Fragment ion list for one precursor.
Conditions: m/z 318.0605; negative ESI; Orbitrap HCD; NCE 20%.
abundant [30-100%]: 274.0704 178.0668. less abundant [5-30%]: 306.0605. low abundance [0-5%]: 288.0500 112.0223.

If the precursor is [M-H]-, then M = 318.0605 + 1.0073 = 319.0678 Da.
34 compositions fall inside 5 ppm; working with C16H14FNO3S (-0.2 ppm; RDBE 10).
Annotated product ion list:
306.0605 C15H13FNO3S-, loss of C
274.0704 C15H13FNOS-, loss of carbon dioxide (CO2)
178.0668 C10H9FNO-, loss of C6H4O2S
Substructures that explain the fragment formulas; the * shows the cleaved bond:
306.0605 *C(C(=O)NCc1ccc(C(=O)O)s1)C(*)c1ccc(F)cc1
274.0704 *c1ccc(CNC(=O)C2CC2c2ccc(F)cc2)s1
178.0668 *NC(=O)C1CC1c1ccc(F)cc1
Pretty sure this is O=C(O)c1ccc(CNC(=O)C2CC2c2ccc(F)cc2)s1 - formula checks out as C16H14FNO3S.
